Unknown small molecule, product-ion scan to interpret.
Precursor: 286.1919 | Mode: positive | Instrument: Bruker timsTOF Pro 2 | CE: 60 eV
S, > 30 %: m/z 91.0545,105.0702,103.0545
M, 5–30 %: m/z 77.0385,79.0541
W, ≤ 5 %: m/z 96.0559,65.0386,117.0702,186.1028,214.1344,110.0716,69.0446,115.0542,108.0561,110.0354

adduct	[M+H]+
formula	C17H23N3O
smiles	c1(NC(=O)C(CC)(CC)c2ccccc2)cnn(CC)c1
